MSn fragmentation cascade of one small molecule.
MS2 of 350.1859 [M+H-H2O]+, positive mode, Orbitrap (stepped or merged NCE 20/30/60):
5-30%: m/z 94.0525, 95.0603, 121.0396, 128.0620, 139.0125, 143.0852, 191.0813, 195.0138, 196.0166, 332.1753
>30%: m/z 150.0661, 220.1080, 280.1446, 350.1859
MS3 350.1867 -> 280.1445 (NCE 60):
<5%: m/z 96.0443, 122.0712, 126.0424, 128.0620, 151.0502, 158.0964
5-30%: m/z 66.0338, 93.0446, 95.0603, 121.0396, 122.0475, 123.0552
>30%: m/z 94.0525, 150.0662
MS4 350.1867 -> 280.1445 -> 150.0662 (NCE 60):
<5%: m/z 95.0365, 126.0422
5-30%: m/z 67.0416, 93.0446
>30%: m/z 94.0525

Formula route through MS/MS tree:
C21H24N3O2+ -(C4H6O)-> C17H18N3O+ -(C10H10)-> C7H8N3O+
Neutral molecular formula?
C21H25N3O3
Propose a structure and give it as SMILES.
CC(C)C(=O)Nc1cc(C(=O)N2CCC(O)(c3ccccc3)CC2)ccn1
